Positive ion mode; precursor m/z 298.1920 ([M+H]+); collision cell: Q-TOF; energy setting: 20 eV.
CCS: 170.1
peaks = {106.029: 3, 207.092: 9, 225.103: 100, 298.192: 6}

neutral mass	297.1841
candidate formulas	C18H23N3O (+2.1 ppm), C10H27N5O3S (+4.2 ppm), C14H29ClFNO2 (-7.9 ppm), C15H27N3OS (-9.3 ppm); 15 CHNOPSFCl formulas within 10 ppm
formula	C18H23N3O
smiles	CCN(CC)C(CNC(=O)c1ccccn1)c1ccccc1
